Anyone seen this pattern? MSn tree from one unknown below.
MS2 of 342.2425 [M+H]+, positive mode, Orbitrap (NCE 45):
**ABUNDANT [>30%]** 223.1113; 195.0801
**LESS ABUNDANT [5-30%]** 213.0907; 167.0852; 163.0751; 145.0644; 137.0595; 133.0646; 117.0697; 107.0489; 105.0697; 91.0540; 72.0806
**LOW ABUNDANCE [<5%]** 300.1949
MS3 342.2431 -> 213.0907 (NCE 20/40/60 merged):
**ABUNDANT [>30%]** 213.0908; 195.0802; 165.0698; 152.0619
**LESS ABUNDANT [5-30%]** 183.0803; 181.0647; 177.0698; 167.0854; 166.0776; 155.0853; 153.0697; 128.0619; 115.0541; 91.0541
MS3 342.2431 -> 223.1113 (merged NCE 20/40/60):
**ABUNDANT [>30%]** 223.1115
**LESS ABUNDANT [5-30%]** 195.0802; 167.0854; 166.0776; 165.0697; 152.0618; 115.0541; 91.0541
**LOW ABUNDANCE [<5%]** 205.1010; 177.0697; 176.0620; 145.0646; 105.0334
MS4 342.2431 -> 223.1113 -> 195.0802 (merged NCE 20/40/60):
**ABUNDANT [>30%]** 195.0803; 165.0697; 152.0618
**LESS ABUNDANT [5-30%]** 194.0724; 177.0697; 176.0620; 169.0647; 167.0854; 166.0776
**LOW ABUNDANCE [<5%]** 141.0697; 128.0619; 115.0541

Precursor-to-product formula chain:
C22H32NO2+ -(C8H19N)-> C14H13O2+
C22H32NO2+ -(C6H17NO)-> C16H15O+ -(C2H4)-> C14H11O+
Elemental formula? C22H31NO2
What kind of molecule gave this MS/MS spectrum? Benzenoids > Benzene and substituted derivatives > Diphenylmethanes
Proposed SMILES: C(C)(C)N(CCC(c1ccccc1)c1cc(CO)ccc1O)C(C)C
What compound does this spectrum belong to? Desfesoterodine
